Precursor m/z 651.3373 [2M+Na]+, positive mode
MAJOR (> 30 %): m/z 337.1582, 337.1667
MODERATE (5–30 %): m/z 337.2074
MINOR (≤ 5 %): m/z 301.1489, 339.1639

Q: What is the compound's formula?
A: C17H22N4O2
Q: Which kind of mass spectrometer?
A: Bruker timsTOF Pro 2
Q: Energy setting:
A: 40 eV
Q: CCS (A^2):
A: 255.4
